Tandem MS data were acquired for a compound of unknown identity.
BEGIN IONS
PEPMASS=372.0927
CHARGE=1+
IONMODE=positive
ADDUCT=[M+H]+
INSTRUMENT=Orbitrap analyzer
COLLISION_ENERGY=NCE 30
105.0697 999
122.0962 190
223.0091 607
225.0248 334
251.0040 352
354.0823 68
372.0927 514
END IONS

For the [M+H]+ case the neutral comes to 372.0927 - 1.0073 = 371.0854 Da.
Considering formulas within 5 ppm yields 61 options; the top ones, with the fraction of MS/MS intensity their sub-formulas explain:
C11H14ClN9O4 -0.8 ppm, 100%
C19H18ClN3OS -1.3 ppm, 100%
C16H13N5O6 -3.1 ppm, 100%
Fragments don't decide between C19H18ClN3OS and C16H13N5O6 here. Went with C19H18ClN3OS (-1.3 ppm, RDBE 12).
Fragment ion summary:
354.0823 C19H17ClN3S+, loss of water (H2O)
251.0040 C11H8ClN2OS+, loss of C8H11N
225.0248 C10H10ClN2S+, loss of C9H9NO
223.0091 C10H8ClN2S+, loss of C9H11NO
122.0962 C8H12N+, loss of C11H7ClN2OS
105.0697 C8H9+, loss of C11H10ClN3OS
Assign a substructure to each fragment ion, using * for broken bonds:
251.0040 *C(=O)Cc1csc(Nc2cccc(Cl)c2)n1
225.0248 *Cc1csc(Nc2cccc(Cl)c2)n1
223.0091 *Cc1csc(Nc2cccc(Cl)c2)n1
122.0962 *NCCc1ccccc1
In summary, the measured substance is C(C(=O)NCCc1ccccc1)c1csc(Nc2cccc(Cl)c2)n1, of composition C19H18ClN3OS.
